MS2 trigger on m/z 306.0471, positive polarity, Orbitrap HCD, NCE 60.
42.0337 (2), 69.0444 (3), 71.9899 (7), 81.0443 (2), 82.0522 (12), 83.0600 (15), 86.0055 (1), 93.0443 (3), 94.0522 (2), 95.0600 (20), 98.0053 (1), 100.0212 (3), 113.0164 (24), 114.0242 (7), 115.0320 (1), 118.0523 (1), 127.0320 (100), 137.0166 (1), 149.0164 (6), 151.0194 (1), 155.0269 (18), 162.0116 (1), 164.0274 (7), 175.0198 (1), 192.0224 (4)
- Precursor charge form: [M+H]+
- Give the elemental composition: C12H11N5OS2
- Can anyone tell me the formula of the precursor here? C12H12N5OS2+
- Major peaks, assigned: 155.0269 C6H7N2OS+, 127.0320 C5H7N2S+, 113.0164 C4H5N2S+, 83.0600 C4H7N2+, 82.0522 C4H6N2+
- SMILES: s1nc2cccc(NC(=O)CSc3nccn3C)c2n1
